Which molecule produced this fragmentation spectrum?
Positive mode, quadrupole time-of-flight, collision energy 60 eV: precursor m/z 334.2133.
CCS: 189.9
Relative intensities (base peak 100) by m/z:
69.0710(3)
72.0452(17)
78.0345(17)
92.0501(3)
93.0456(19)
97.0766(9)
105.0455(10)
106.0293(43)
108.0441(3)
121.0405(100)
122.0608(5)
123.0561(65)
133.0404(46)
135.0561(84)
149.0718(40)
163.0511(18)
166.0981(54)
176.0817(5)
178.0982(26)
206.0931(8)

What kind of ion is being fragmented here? [M+H]+. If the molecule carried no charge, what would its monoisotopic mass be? 333.2052. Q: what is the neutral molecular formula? C18H27N3O3. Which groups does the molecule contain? amide, pyridine. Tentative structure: CCC1CCCCC1OCC(=O)Nc1ccc(C(=O)N(C)C)cn1. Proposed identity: 6-{2-[(2-ethylcyclohexyl)oxy]acetamido}-N,N-dimethylpyridine-3-carboxamide.
